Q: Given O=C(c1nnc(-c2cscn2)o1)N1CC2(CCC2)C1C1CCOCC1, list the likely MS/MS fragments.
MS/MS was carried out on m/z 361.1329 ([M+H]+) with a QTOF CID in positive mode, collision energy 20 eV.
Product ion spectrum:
strong (>30%): 121.1016 [C9H13+] 147.1170 [C11H15+] 165.1275 [C11H17O+] 197.0130 [C6H5N4O2S+]
medium (5-30%): 81.0699 [C6H9+] 91.0541 [C7H7+] 93.0698 [C7H9+] 95.0856 [C7H11+] 105.0696 [C8H9+] 119.0856 [C9H11+] 135.1171 [C10H15+] 154.0067 [C5H4N3OS+] 190.1218 [C12H16NO+] 208.1342 [C12H18NO2+] 209.0134 [C7H5N4O2S+] 343.1205 [C17H19N4O2S+] 361.1331 [C17H21N4O3S+]
weak (<5%): 79.0541 [C6H7+] 83.0487 [C5H7O+] 137.0966 [C9H13O+]
